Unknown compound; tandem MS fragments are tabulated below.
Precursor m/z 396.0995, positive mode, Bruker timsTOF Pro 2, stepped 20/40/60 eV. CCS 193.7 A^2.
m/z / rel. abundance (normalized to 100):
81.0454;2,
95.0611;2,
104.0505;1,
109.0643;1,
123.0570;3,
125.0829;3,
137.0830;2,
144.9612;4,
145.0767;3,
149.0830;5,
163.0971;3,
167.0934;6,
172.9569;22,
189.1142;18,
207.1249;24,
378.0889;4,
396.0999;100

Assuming [M+H]+, subtracting the adduct gives 396.0995 - 1.0073 = 395.0922 Da for the neutral.
Accurate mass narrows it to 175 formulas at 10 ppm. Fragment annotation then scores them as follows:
C12H16ClF2N7O4 +0.5 ppm, 100%
C13H14FN9O3S -0.5 ppm, 100%
C11H16F2N7O5P +0.9 ppm, 100%
C14H22ClN3O6S +1.1 ppm, 100%
C17H19Cl2N5O2 +1.6 ppm, 100%
Coverage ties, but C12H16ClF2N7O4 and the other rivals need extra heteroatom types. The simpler C17H19Cl2N5O2 is right (+1.6 ppm; RDBE 10).
Which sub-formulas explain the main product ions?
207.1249 C10H15N4O+, loss of C7H5Cl2NO
189.1142 C10H13N4+, loss of C7H7Cl2NO2
172.9569 C7H3Cl2O+, loss of C10H17N5O
167.0934 C7H11N4O+, loss of C10H9Cl2NO
149.0830 C7H9N4+, loss of C10H11Cl2NO2
Cleavage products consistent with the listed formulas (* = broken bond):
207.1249 *CC1CC(O)CN1c1cc(NC)ncn1
189.1142 *CC1CC(*)CN1c1cc(NC)ncn1
172.9569 *C(=O)c1cc(Cl)ccc1Cl
167.0934 *C(O)CN(*)c1cc(NC)ncn1
Output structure N(C)c1cc(N2CC(O)CC2CNC(=O)c2cc(Cl)ccc2Cl)ncn1, formula C17H19Cl2N5O2.
